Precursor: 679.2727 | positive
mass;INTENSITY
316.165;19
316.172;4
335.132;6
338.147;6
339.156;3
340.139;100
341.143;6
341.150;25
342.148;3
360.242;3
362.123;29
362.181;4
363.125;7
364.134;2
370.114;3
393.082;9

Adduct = [2M+H]+
Formula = C17H17N5O3
Precursor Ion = C34H35N10O6+
Instrument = Bruker timsTOF Pro 2
Collision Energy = 20 eV
Ccs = 254.9
